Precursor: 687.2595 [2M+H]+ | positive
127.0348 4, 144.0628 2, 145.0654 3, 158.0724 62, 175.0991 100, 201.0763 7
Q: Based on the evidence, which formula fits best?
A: C17H15F2N5O
Q: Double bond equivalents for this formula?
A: 12
Q: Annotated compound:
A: 1-[(2,5-difluorophenyl)methyl]-3-[(3-phenyl-1H-1,2,4-triazol-5-yl)methyl]urea
Q: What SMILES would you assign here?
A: O=C(NCc1nc(-c2ccccc2)n[nH]1)NCc1cc(F)ccc1F
Q: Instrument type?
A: Bruker timsTOF Pro 2
Q: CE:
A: 60 eV
Q: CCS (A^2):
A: 242.3
